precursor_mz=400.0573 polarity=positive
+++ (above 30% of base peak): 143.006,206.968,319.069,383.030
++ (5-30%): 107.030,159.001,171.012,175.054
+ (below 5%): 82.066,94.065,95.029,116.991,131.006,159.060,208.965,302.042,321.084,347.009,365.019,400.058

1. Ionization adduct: [M+H]+
2. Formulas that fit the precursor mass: C14H14F5N3OS2 (+0.4 ppm), C11H24ClFNO5PS2 (-1.5 ppm), C13H19ClFN3O4S2 (+2.7 ppm), C10H15Cl2F4N5O3 (+3.0 ppm); 214 CHNOPSFCl formulas within 10 ppm
3. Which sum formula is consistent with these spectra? C13H19ClFN3O4S2
4. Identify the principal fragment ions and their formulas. 383.030 C13H17ClFN2O4S2+; 319.069 C13H17ClFN2O2S+; 143.006 C7H5ClF+
5. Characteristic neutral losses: H3N (ammonia) to 383.030
6. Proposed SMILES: Cc1cc(S(=O)(=O)N2CCCC(CNS(N)(=O)=O)C2)c(Cl)cc1F
7. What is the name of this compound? N-{[1-(2-chloro-4-fluoro-5-methylbenzenesulfonyl)piperidin-3-yl]methyl}aminosulfonamide
8. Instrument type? Bruker timsTOF Pro 2
9. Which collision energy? stepped 20/40/60 eV
10. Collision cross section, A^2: 190.1
